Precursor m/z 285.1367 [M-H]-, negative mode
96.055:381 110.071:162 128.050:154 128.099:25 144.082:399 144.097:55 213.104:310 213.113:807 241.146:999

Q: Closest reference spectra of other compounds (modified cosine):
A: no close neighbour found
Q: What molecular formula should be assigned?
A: C15H18N4O2
Q: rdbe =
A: 9
Q: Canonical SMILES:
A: c12ccccc1C(C(=O)O)CN(Cc1ncnn1CC)C2
Q: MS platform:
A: Bruker timsTOF Pro 2
Q: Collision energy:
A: stepped 20/40/60 eV
Q: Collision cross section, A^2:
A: 238.8
